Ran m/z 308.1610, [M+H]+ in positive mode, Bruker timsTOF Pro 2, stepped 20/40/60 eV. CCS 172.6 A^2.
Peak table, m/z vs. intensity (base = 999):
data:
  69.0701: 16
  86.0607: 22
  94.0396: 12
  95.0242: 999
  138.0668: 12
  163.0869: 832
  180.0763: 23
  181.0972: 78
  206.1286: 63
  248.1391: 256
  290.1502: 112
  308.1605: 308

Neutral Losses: C2H4O2 (acetic acid) to 248.1391
Formula: C15H21N3O4
Smiles: O=C(O)CC1COCCN1C(=O)c1ccn(C2CCCC2)n1
